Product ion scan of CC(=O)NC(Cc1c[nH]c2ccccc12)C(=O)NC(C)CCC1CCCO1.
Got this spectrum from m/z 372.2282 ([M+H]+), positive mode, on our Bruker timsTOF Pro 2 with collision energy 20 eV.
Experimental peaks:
71.0500 (22) [C4H7O+] 127.1123 (170) [C8H15O+] 144.1388 (1000) [C8H18NO+] 159.0924 (48) [C10H11N2+] 187.0870 (46) [C11H11N2O+] 201.1027 (267) [C12H13N2O+] 229.0977 (186) [C13H13N2O2+] 330.2186 (21) [C19H28N3O2+] 372.2287 (68) [C21H30N3O3+]
